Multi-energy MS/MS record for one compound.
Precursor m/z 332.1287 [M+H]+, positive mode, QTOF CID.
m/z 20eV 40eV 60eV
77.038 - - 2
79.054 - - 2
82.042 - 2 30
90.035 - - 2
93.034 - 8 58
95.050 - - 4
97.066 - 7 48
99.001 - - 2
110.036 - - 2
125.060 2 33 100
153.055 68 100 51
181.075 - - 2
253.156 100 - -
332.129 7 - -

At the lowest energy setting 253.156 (C13H21N2O3+) is the base peak; at the highest, 125.060 (C7H9O2+) is.
{"fragments": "253.156 C13H21N2O3+; 153.055 C8H9O3+; 125.060 C7H9O2+; 97.066 C6H9O+; 93.034 C6H5O+", "formula": "C13H21N3O5S", "smiles": "COC(=O)c1oc(CN2CCCN(S(N)(=O)=O)CC2)cc1C"}
